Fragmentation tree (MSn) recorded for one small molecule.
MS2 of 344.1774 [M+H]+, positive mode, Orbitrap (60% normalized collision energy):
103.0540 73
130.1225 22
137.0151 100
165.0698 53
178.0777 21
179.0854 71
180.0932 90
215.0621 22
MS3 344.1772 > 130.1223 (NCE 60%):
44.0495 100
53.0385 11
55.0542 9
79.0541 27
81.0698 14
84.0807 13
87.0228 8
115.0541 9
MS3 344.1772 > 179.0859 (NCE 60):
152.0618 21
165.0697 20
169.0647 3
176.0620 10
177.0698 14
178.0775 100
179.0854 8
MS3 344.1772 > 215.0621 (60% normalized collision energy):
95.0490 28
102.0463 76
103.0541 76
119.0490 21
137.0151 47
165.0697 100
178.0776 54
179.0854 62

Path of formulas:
C21H27ClNO+ -(C14H11Cl)-> C7H16NO+
C21H27ClNO+ -(C7H16ClNO)-> C14H11+
C21H27ClNO+ -(C7H15NO)-> C14H12Cl+
What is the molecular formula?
C21H26ClNO
Into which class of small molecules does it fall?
Diphenylmethanes
Annotation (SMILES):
CN1CCCC1CCOC(C)(c1ccccc1)c1ccc(Cl)cc1
Identity:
clemastine
